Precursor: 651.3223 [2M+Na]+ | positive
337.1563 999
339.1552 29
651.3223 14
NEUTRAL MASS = 314.1664
FORMULA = C15H26N2O3S
PRECURSOR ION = C30H52N4NaO6S2+
INSTRUMENT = Bruker timsTOF Pro 2
COLLISION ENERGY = 20 eV
CCS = 257.1
